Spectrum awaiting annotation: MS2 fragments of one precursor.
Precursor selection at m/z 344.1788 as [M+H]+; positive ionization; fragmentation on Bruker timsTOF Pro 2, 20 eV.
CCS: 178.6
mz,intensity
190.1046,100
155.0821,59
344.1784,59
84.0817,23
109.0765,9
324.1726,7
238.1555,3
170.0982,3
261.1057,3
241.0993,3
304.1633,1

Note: [M+H]+ assumed; M = 344.1788 - 1.0073 = 343.1715 Da.
10 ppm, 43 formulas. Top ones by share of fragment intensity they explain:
C9H23F2N9OS +0.3 ppm, 100%
C16H23F2N3O3 +2.3 ppm, 100%
C12H22FN9S +3.6 ppm, 100%
Fragment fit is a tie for C16H23F2N3O3 and C12H22FN9S. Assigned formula C16H23F2N3O3 (+2.3 ppm, RDBE 6).
What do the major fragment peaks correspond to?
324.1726 C16H23FN3O3+, loss of hydrogen fluoride (FH)
238.1555 C12H20N3O2+, loss of C4H4F2O
190.1046 C9H14F2NO+, loss of C7H10N2O2
109.0765 C6H9N2+, loss of C10H15F2NO3
84.0817 C5H10N+, loss of C11H14F2N2O3; tetrahydropyridinium (piperidine type)
Q: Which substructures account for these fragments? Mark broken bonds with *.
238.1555 *N1CCCCC1c1nnc(C2CCOCC2)o1
190.1046 *C1CCCCN1C(=O)CC(C)(F)F
84.0817 *C1CCCCN1*
Compound: CC(F)(F)CC(=O)N1CCCCC1c1nnc(C2CCOCC2)o1; Formula: C16H23F2N3O3
